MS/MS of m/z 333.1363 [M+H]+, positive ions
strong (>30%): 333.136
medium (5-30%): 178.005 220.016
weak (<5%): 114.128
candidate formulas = C18H21ClN2O2 (-0.4 ppm), C15H25Cl2F3 (+1.5 ppm), C10H25ClN4O4S (+1.6 ppm), C12H16N10S (+3.0 ppm), C15H22ClFN2O3 (-3.8 ppm); 28 CHNOPSFCl formulas within 5 ppm
formula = C18H21ClN2O2
fragments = 220.016 C11H7ClNO2+; 178.005 C9H5ClNO+
name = 1-{[3-(2-chlorophenyl)-5-methyl-4-isoxazolyl]carbonyl}-2,6-dimethylpiperidine
smiles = Cc1onc(-c2ccccc2Cl)c1C(=O)N1C(C)CCCC1C
instrument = Orbitrap ID-X
collision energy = NCE 20
